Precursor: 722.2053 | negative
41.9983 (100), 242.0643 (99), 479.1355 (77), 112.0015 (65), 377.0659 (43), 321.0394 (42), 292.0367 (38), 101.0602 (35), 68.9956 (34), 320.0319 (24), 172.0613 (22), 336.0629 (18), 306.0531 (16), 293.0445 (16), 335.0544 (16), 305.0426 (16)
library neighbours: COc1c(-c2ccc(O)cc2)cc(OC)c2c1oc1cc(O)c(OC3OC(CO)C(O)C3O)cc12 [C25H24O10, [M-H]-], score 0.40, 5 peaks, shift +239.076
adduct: [M-H]-
neutral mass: 723.2139
formula: C34H36F3NO13
precursor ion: C34H35F3NO13-
fragments: 377.0659 C21H13O7-; 321.0394 C18H9O6-; 242.0643 C8H11F3NO4-; 112.0015 C2HF3NO-; 41.9983 CNO-
rdbe: 16
class: Phenylpropanoids and polyketides / Anthracyclines
groups: ester; amide; ketone; phenol; alcohol; methoxy; benzene ring
name: Valrubicin
smiles: CCCCC(=O)OCC(=O)C1(O)Cc2c(O)c3c(c(O)c2C(OC2CC(NC(=O)C(F)(F)F)C(O)C(C)O2)C1)C(=O)c1c(OC)cccc1C3=O
instrument: Orbitrap ID-X, MSn scans merged into one pseudo-MS2
collision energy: merged NCE 15/20/40/60
